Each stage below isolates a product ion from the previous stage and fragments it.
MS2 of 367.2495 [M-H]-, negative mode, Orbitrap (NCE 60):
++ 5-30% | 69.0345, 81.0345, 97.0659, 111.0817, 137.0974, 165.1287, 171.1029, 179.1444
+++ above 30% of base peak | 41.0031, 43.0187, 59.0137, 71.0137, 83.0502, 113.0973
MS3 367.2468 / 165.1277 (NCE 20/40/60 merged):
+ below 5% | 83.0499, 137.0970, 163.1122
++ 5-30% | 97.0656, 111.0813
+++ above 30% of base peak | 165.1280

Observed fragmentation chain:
C21H35O5-, minus C10H18O4 gives C11H17O-
MolecularFormula: C21H36O5
What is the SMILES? CCCCCC(C)(O)C=CC1C(O)CC(O)C1CC=CCCCC(=O)O
What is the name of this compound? Carboprost
